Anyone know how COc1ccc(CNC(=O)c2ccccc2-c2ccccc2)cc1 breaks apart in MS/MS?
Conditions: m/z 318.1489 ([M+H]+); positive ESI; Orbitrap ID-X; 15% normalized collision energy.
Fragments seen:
```text
121.0641: I = 100
181.0644: I = 77 "C13H9O+"
210.0914: I = 6 "C14H12NO+"
318.1498: I = 7 "C21H20NO2+"
```
